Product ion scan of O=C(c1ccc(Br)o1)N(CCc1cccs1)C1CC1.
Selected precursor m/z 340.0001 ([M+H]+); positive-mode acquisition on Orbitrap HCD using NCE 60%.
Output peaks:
  172.9233[1000] C5H2BrO2+
  111.0260[634] C6H7S+
  116.9332[108] C3H2Br+
  67.0539[107] C5H7+
  95.0489[63] C6H7O+
  97.0104[62] C5H5S+
  117.0697[51]
  44.9792[50]
  66.0098[42] C4H2O+
  151.0575[40] C9H11S+
  58.9948[36]
  91.0539[31]
  123.0261[26] C7H7S+
  105.0696[25]
  149.0417[24] C9H9S+
